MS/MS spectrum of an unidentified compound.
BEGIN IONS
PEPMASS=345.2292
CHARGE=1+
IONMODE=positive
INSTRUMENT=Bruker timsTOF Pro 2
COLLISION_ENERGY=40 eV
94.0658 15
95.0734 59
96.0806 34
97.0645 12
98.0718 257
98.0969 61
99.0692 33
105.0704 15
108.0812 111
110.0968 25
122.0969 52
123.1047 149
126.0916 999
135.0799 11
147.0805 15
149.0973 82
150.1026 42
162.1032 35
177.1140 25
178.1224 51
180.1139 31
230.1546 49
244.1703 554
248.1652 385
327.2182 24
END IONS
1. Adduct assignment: [M+H]+
2. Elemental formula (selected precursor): C19H29N4O2+
3. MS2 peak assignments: 248.1652 C15H22NO2+; 244.1703 C16H22NO+; 126.0916 C7H12NO+
4. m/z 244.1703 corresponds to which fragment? C16H22NO+
5. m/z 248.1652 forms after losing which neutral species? C4H7N3
6. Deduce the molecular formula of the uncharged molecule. C19H28N4O2
7. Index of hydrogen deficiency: 8
8. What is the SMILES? c1(C)ccc(C)cc1OCCN1CCCC(O)(Cc2nncn2C)C1
